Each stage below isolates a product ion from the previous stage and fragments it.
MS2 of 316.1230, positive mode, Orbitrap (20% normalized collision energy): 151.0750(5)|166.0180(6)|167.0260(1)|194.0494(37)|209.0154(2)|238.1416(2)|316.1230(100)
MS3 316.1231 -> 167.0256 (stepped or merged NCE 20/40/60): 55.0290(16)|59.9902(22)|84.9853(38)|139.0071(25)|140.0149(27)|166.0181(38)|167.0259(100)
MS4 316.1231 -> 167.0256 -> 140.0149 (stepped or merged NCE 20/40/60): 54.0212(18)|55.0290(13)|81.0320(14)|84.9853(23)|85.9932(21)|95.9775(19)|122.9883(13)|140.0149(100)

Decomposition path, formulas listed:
C15H18N5OS+ -(C10H13O)-> C5H5N5S+ -(CHN)-> C4H4N4S+
- Identify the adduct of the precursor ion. [M+H]+
- Elemental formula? C15H17N5OS
- SMILES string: Cc1ccc(OCCSc2nc3ncnc(N)c3[nH]2)cc1C
